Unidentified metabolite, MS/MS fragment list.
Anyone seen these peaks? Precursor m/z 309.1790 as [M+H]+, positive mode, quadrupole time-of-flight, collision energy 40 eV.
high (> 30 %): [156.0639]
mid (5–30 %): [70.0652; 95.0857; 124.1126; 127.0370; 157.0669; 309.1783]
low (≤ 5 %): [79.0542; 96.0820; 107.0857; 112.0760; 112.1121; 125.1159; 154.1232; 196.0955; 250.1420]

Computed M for [M+H]+: 309.1790 - 1.0073 = 308.1717
The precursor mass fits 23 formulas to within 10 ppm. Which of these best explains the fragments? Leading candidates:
C9H21FN8O3 -1.1 ppm, 91%
C14H23F3N2O2 +1.8 ppm, 96%
C12H20N8O2 +2.6 ppm, 92%
The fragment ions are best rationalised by C14H23F3N2O2 (delta +1.8 ppm, RDBE 3).
Consistent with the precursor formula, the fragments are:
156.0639 C5H9F3NO+, loss of C9H15NO
127.0370 C4H6F3O+, loss of C10H18N2O
124.1126 C8H14N+, loss of C6H10F3NO2
95.0857 C7H11+, loss of C7H13F3N2O2
70.0652 C4H8N+, loss of C10H16F3NO2; pyrrolinium (proline/pyrrolidine immonium)
Structure: FC(F)(F)COCCN1CCCC1C1CCCN1C(C)=O (C14H23F3N2O2).
